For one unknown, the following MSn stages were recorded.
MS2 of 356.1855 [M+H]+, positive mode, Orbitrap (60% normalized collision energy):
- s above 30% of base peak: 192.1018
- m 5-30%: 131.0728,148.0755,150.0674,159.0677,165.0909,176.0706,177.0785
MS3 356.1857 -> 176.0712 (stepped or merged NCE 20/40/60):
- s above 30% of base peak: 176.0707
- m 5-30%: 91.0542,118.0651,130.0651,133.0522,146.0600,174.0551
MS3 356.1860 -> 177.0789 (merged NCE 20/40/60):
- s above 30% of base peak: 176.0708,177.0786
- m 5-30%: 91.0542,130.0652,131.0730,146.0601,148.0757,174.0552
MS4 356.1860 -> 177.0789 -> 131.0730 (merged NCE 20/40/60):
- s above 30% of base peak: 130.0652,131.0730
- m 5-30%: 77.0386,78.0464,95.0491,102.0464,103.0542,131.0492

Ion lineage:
C21H26NO4+ -(C11H16O2)-> C10H10NO2+
C21H26NO4+ -(C11H15O2)-> C10H11NO2+ -(CH2O2)-> C9H9N+
FORMULA: C21H25NO4
SMILES: COc1cc2c(cc1OC)C1Cc3ccc(OC)c(OC)c3CN1CC2
NAME: Rotundine
REPORTED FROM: Corydalis cava, Stephania venosa, Corydalis yanhusuo, Corydalis pallida and others
